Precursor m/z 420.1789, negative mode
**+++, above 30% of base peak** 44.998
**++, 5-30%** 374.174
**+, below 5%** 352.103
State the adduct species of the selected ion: [M+HCOO]-
Elemental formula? C20H21N7O
MS2 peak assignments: 374.174 C20H20N7O-
Write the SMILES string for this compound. Cn1cc(-c2nn(C)cc2C(=O)NCc2cccc(Cn3cccn3)c2)cn1
Identity: 1,1'-dimethyl-N-({3-[(1H-pyrazol-1-yl)methyl]phenyl}methyl)-1H,1'H-[3,4'-bipyrazole]-4-carboxamide
Instrument: Orbitrap ID-X
Which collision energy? 20% (normalized)
